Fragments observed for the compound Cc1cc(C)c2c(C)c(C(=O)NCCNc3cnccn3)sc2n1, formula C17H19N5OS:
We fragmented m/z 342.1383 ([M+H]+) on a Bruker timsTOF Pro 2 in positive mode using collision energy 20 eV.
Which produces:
178.0688 : 2 | 204.0486 : 100 | 206.0462 : 6 | 247.0906 : 6 | 342.1393 : 37
CCS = 185.8
